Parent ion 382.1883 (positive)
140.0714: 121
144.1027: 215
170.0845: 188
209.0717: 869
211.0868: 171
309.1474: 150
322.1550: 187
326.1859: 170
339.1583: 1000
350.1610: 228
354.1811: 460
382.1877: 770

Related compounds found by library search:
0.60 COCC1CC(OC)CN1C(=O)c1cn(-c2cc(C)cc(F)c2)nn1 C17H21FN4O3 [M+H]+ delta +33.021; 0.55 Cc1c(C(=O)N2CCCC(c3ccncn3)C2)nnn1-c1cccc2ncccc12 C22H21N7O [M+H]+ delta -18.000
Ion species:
[M+H]+
Exact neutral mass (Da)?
381.1801
Which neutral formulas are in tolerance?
C20H23N5O3 (+2.5 ppm), C16H28FNO8 (+3.0 ppm), C20H23F4N3 (-4.7 ppm), C18H33Cl2NO3 (-7.2 ppm), C17H25ClFN7 (-8.9 ppm); 58 CHNOPSFCl formulas within 10 ppm
Based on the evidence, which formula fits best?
C20H23N5O3
Characteristic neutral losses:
CH4O (methanol) to 350.1610
Which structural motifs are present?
amide, methoxy, benzene ring, pyridine, pyrrolidine
Write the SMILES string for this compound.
COCC1CC(OC)CN1C(=O)c1nnn(-c2cccc3cccnc23)c1C
Give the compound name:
8-{4-[(2S,4S)-4-methoxy-2-(methoxymethyl)pyrrolidine-1-carbonyl]-5-methyl-1H-1,2,3-triazol-1-yl}quinoline
Instrument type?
Bruker timsTOF Pro 2
CE:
20 eV
Collision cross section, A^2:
192.9
